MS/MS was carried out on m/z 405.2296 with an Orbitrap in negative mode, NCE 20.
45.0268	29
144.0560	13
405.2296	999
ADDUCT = [M-H]-
FORMULA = C24H30N4O2
GROUPS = ester, aniline nitrogen, benzene ring, pyrimidine
SMILES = CCCCN(CCCNc1nc(C(=O)OCC)nc2ccccc12)c1ccccc1
